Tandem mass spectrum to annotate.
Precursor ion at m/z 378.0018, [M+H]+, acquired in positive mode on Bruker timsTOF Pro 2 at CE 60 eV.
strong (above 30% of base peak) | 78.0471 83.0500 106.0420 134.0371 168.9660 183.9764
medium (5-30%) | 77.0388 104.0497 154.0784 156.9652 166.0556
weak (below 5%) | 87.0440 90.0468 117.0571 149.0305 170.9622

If [M+H]+ is correct, the neutral compound is 378.0018 - 1.0073 = 376.9945 Da.
Allowing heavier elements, C13H16BrNO5S fits at +3.4 ppm (RDBE 6).
Identify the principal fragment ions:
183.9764 C7H7BrN+, loss of C6H10O5S
168.9660 C7H6Br+, loss of C6H11NO5S
156.9652 C6H6Br+, loss of C7H11NO5S
134.0371 C8H6O2+, loss of C5H11BrNO3S
106.0420 C7H6O+, loss of C6H11BrNO4S
83.0500 C5H7O+, loss of C8H10BrNO4S
78.0471 C6H6+, loss of C7H11BrNO5S
The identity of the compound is O=C(O)C(NS(=O)(=O)CC1CCOC1)c1ccccc1Br, formula C13H16BrNO5S.
